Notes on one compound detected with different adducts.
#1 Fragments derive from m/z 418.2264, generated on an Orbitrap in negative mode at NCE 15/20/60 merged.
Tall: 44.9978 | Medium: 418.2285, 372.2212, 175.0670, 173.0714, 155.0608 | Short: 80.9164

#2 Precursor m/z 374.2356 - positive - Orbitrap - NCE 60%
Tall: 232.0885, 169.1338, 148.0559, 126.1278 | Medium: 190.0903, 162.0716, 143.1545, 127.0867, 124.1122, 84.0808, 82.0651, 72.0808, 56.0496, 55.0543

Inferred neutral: 373.2282 from 418.2264 as [M+HCOO]-; 373.2283 from 374.2356 as [M+H]+
- What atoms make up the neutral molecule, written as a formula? C20H28FN5O
- Assign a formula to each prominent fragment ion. from the [M+HCOO]- precursor, 372.2212 C20H27FN5O-
- Give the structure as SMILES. CCCN1CCC(CNC(=O)NCc2ccc(-n3ccnc3C)c(F)c2)C1
